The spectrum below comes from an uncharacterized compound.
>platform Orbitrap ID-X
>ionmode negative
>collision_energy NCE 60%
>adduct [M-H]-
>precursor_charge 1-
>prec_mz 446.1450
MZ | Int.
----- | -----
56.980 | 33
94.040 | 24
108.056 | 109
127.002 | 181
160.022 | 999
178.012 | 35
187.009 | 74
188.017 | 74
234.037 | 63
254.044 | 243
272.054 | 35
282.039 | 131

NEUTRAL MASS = 447.1529
PRECURSOR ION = C24H21FN5OS-
FRAGMENTS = 254.044 C15H9FNS-, 160.022 C9H6NS-, 127.002 C6H4FS-
FORMULA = C24H22FN5OS
RDBE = 16
GROUPS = amide; aniline nitrogen; benzene ring; indole; piperazine; pyrimidine; aryl fluoride
SMILES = O=C(Cc1c(Sc2cccc(F)c2)[nH]c2ccccc12)N1CCN(c2ncccn2)CC1
NAME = 2-{2-[(3-FLUOROPHENYL)SULFANYL]-1H-INDOL-3-YL}-1-[4-(PYRIMIDIN-2-YL)PIPERAZIN-1-YL]ETHAN-1-ONE
